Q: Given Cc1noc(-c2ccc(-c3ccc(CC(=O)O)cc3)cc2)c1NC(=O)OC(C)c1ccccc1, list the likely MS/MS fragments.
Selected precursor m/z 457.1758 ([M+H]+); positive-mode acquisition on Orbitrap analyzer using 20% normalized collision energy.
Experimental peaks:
105.0697   100 (C8H9+)
239.0709   3
264.1025   4 (C17H14NO2+)
281.1295   6 (C17H17N2O2+)
292.0981   3 (C18H14NO3+)
309.1244   10 (C18H17N2O3+)
353.1143   3 (C19H17N2O5+)
